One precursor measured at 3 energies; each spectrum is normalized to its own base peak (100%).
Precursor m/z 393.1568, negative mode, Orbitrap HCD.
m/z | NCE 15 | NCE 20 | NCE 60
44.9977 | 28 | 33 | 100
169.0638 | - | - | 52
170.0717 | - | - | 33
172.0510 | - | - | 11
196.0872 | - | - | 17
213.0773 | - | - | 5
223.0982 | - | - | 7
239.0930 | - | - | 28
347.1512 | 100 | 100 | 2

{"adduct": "[M+HCOO]-", "fragments": "347.1512 C20H19N4O2-; 239.0930 C13H11N4O-; 170.0717 C10H8N3-; 169.0638 C10H7N3-", "formula": "C20H20N4O2", "smiles": "CC(NC(=O)c1ccc(Nc2ncccn2)cc1)C(O)c1ccccc1"}
